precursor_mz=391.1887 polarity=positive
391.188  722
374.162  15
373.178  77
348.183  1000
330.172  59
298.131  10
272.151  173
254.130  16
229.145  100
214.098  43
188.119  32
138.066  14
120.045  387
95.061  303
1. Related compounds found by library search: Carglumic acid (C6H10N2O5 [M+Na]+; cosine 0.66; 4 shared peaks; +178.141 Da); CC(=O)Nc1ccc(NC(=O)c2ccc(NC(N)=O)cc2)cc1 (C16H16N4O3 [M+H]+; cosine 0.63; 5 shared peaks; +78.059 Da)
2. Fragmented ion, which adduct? [M+H]+
3. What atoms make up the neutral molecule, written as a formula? C21H22N6O2
4. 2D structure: Cn1ccnc1CNc1ccc(C(=O)Nc2ccc3c(c2)N(C(N)=O)CC3)cc1
5. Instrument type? Bruker timsTOF Pro 2
6. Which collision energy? 20 eV
7. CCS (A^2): 189.4
